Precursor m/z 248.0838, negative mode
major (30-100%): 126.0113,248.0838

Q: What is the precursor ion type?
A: [M-H]-
Q: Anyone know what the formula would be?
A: C14H16ClNO
Q: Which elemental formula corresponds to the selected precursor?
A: C14H15ClNO-
Q: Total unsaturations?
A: 7
Q: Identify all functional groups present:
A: amide; benzene ring; aryl chloride
Q: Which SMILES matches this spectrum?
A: Clc1cccc(NC(=O)C2C3CCCCC32)c1
Q: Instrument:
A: Orbitrap ID-X, MSn scans merged into one pseudo-MS2
Q: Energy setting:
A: NCE 20/40/45/60 merged
